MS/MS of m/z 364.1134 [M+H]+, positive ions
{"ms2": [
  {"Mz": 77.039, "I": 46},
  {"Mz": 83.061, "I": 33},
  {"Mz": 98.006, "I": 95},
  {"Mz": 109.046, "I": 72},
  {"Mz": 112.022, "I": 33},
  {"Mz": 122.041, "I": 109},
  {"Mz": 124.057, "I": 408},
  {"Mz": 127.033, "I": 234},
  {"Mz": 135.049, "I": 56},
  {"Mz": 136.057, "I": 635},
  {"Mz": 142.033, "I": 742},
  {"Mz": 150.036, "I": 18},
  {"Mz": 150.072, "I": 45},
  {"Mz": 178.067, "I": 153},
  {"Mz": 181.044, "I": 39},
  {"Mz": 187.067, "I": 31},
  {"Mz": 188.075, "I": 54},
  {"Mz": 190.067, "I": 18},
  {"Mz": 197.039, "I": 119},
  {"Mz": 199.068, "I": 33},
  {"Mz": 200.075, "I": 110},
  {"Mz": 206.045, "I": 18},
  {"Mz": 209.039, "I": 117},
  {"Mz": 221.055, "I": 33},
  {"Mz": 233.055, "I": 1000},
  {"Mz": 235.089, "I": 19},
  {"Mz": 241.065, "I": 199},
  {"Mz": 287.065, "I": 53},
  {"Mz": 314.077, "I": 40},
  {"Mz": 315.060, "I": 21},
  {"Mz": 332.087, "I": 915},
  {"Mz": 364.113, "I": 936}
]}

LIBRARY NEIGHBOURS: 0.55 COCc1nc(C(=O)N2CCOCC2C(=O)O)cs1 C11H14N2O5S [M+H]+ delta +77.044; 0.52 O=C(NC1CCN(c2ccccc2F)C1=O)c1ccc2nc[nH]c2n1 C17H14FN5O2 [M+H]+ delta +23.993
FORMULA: C17H18FN3O3S
GROUPS: amide; lactam; methoxy; benzene ring; thiazole; aryl fluoride
SMILES: COCc1nc(CNC(=O)C2CC(=O)N(c3ccccc3F)C2)cs1
INSTRUMENT: Bruker timsTOF Pro 2
COLLISION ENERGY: 20/40/60 eV combined
CCS: 178.1
